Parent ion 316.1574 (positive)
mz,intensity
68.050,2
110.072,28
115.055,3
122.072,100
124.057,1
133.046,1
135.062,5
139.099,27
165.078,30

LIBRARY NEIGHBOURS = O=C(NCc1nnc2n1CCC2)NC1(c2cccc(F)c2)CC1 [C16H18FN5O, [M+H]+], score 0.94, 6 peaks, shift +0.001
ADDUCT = [M+H]+
CANDIDATE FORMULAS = C16H18FN5O (+1.9 ppm), C9H26N5O3PS (+2.3 ppm), C14H23FN3O2P (-3.4 ppm), C17H27Cl2N (-6.1 ppm), C13H22FN5OS (-8.8 ppm); 34 CHNOPSFCl formulas within 10 ppm
FORMULA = C16H18FN5O
FRAGMENTS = 165.078 C7H9N4O+; 135.062 C9H8F+
SMILES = O=C(NCc1nnc2n1CCC2)NC1(c2ccccc2F)CC1
INSTRUMENT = Bruker timsTOF Pro 2
COLLISION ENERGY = 40 eV
CCS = 174.0
